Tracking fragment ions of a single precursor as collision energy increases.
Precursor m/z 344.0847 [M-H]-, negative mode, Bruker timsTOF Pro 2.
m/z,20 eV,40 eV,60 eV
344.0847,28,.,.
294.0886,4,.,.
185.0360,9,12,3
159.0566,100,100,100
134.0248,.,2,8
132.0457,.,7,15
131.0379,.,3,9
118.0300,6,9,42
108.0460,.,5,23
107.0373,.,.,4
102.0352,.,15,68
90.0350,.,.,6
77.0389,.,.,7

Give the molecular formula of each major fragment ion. 185.0360 C10H5N2O2-; 159.0566 C9H7N2O-; 132.0457 C8H6NO-; 118.0300 C7H4NO-; 108.0460 C6H6NO-; 102.0352 C7H4N-. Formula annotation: C17H13F2N3O3. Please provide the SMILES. O=C(Cc1n[nH]c(=O)c2ccccc12)Nc1ccccc1OC(F)F.
